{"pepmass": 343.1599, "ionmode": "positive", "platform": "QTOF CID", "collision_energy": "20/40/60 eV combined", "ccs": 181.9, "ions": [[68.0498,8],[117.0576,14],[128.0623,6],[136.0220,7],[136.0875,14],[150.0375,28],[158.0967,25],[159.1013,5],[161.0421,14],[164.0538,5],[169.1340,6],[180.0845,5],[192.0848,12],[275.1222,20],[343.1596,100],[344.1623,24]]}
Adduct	[M+H]+
Neutral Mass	342.1514
Precursor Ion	C18H23N4OS+
Fragments	275.1222 C15H19N2OS+, 192.0848 C11H14NS+, 161.0421 C10H9S+, 158.0967 C11H12N+, 150.0375 C8H8NS+, 136.0875 C7H10N3+, 117.0576 C8H7N+, 68.0498 C4H6N+
Formula	C18H22N4OS
Rdbe	10
Groups	amide, tertiary amine, thioether, benzene ring, pyrazole
Smiles	CC1CCN(C(=O)CN2CC(n3cccn3)C2)c2ccccc2S1
